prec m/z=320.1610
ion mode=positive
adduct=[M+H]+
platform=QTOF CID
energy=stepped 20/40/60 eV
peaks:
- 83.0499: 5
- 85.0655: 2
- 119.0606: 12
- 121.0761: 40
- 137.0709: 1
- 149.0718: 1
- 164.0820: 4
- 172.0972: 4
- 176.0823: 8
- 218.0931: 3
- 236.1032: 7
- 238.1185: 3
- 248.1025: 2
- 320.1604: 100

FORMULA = C16H21N3O4
SMILES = O=C(O)CCN(C(=O)c1ccnc(C2CC2)n1)C1CCOCC1
NAME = 3-[1-(2-cyclopropylpyrimidin-4-yl)-N-(oxan-4-yl)formamido]propanoic acid
